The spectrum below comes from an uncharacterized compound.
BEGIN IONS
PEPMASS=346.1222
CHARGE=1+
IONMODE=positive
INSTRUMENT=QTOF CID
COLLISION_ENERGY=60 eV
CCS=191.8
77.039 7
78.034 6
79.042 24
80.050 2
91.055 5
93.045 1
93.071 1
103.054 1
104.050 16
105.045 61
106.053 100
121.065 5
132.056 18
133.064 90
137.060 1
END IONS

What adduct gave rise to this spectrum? [M+H]+. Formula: C17H19N3O3S. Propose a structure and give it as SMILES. CCOc1cc(C)c(S(=O)(=O)Nc2ccc3cn[nH]c3c2)cc1C.
